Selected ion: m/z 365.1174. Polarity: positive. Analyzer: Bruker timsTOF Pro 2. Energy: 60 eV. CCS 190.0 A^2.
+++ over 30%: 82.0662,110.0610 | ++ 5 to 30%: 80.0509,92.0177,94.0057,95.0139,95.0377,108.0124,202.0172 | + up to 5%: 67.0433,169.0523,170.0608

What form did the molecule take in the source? [M+H]+
Which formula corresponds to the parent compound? C17H20N2O5S
Main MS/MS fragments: 202.0172 C7H8NO4S+, 110.0610 C6H8NO+, 108.0124 C2H6NO2S+, 95.0139 C5H3O2+, 94.0057 C5H2O2+, 92.0177 C2H6NOS+, 82.0662 C5H8N+, 80.0509 C5H6N+
Does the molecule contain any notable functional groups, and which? amide; sulfonamide; benzene ring; furan
What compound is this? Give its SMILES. CN(C)S(=O)(=O)c1cc(C(=O)Nc2ccccc2OCC2CC2)co1
